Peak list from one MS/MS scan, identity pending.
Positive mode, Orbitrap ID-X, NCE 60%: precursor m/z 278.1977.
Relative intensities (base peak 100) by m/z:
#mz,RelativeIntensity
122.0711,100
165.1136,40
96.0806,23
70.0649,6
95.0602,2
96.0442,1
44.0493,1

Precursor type [M+H]+; M(neutral) = 278.1977 - 1.0073 = 277.1904 Da.
Filtering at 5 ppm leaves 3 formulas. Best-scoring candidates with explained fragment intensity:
C14H23N5O +0.6 ppm, 100%
C14H31NS2 +2.3 ppm, 4%
C11H24FN5O2 -3.5 ppm, 18%
Record: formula C14H23N5O; mass accuracy +0.6 ppm; RDBE 6; chosen by fragment support.
Interpreting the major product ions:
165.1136 C8H13N4+, loss of C6H11NO
122.0711 C6H8N3+, loss of C8H16N2O
96.0806 C6H10N+, loss of C8H14N4O
70.0649 C4H8N+, loss of C10H16N4O
Cleavage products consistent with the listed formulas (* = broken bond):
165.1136 *CN1CCC(c2ncn[nH]2)CC1
96.0806 *CN1CCC(*)CC1
Confirmed: O=C(CN1CCC(c2ncn[nH]2)CC1)N1CCCCC1 (C14H23N5O).
